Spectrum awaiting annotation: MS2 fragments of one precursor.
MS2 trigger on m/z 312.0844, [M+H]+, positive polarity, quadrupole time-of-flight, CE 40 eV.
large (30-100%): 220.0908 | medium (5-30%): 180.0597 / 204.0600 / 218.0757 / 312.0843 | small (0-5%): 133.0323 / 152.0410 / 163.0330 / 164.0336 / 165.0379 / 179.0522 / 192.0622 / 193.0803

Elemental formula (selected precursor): C13H18N3O2S2+
State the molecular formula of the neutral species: C13H17N3O2S2
Anyone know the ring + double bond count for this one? 7
Which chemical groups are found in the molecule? aniline nitrogen; thiophene; pyrimidine
Suggested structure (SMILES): CCc1cc2c(NCC3CCS(=O)(=O)C3)ncnc2s1
